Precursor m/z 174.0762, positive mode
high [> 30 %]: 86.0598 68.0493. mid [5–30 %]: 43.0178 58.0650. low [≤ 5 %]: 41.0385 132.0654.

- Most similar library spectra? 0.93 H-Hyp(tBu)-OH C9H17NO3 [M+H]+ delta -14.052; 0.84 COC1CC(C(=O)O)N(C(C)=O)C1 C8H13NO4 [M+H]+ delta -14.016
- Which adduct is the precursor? [M+H]+
- Which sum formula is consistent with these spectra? C7H11NO4
- Proposed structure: CC(=O)N1CC(O)CC1C(=O)O
- Which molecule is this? Oxaceprol
- Instrument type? Orbitrap ID-X
- Energy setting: 60% (normalized)
